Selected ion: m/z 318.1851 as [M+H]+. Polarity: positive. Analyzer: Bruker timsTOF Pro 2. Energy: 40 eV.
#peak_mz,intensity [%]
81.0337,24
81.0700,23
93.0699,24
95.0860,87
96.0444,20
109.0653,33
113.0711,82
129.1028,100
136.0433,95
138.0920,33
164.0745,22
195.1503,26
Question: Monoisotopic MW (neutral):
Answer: 317.1773
Question: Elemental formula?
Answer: C14H27N3O3S
Question: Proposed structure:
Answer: CCN(CCCNC(=O)N1CC2C(C1)C2(C)C)S(C)(=O)=O
Question: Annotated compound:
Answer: N-[3-(N-ethylmethanesulfonamido)propyl]-6,6-dimethyl-3-azabicyclo[3.1.0]hexane-3-carboxamide
